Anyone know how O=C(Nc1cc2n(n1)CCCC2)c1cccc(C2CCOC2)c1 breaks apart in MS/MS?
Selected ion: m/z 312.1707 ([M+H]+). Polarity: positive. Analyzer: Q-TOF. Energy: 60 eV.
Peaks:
M/Z | Int. | assignment
294.161 | 57 | C18H20N3O+
262.134 | 31 | C17H16N3+
250.135 | 64 | C16H16N3+
175.077 | 28 | C11H11O2+
128.063 | 23 | C10H8+
119.050 | 65 | C8H7O+
115.055 | 29 | C9H7+
91.055 | 100 | C7H7+
CCS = 182.1
